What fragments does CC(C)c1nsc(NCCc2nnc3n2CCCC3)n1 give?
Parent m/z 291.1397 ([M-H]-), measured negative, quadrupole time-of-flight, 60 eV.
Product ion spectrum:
> 30 %: 108.0558 | 5–30 %: 134.0714 134.0754 136.0867 | ≤ 5 %: 132.0552
CCS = 171.8
